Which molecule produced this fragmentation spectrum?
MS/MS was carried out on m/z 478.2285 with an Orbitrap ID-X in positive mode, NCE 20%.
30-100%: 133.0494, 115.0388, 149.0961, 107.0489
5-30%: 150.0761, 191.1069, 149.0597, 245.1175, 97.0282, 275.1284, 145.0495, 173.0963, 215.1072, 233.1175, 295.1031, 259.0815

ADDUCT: [M+NH4]+
FORMULA: C21H32O11
NP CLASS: Shikimates and Phenylpropanoids > Phenylethanoids (C6-C2) > Phenylethanoids
SMILES: CC(CCc1ccc(O)cc1)OC1OC(COC2OCC(O)(CO)C2O)C(O)C(O)C1O
